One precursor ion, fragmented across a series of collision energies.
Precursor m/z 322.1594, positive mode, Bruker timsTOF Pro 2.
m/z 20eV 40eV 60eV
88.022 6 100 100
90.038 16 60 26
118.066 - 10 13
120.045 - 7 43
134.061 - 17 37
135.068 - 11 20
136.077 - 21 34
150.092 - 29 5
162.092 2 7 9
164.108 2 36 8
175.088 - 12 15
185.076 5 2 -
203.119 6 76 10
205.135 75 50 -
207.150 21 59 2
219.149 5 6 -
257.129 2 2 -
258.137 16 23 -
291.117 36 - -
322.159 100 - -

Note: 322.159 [C16H24N3O2S+] is the top peak at low CE, replaced by 88.022 [C3H6NS+] once the energy is high.
- What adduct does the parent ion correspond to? [M+H]+
- Formula: C16H23N3O2S
- Annotated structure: CCOc1ccccc1N1CCN(C(=O)C2CSCN2)CC1
- Compound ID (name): 1-(2-ethoxyphenyl)-4-(1,3-thiazolidine-4-carbonyl)piperazine
